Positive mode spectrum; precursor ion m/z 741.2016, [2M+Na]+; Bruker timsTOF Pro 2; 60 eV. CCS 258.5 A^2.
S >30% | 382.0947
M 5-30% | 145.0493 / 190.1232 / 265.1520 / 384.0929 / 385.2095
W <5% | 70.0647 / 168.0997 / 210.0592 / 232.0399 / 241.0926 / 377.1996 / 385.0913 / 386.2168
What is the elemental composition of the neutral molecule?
C16H17N5O3S
Peak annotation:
382.0947 C16H17N5NaO3S+
Detected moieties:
sulfonamide; benzene ring; pyrrolidine; pyrazole
Structure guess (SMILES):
c1cccc(S(=O)(=O)N2CCCC2c2nc(-c3cc(C)[nH]n3)no2)c1
